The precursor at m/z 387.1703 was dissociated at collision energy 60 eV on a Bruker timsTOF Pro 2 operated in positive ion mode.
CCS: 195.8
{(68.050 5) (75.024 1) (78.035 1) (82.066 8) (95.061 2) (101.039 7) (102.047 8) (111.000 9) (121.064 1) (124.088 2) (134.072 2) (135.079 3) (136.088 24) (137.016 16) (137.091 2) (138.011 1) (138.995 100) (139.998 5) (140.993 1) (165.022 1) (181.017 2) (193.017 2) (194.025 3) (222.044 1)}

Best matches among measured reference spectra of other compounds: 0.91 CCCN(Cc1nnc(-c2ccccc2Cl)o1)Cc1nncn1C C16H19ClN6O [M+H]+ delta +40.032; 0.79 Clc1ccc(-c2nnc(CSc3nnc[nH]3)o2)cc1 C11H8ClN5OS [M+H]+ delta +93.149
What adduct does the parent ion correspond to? [M+H]+
Which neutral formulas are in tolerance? C16H24ClFN6O2 (-0.8 ppm), C19H23ClN6O (+2.2 ppm), C10H24F5N6O2P (+3.0 ppm), C15H31ClN2O5S (-3.1 ppm), C13H25ClF2N6O3 (-3.8 ppm); 99 CHNOPSFCl formulas within 10 ppm
Formula: C19H23ClN6O
Peak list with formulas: 136.088 C7H10N3+; 111.000 C6H4Cl+; 82.066 C5H8N+; 68.050 C4H6N+
How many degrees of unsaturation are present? 11
Enter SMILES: CCCN(Cc1nnc(-c2ccccc2Cl)o1)Cc1nnc(C2CC2)n1C
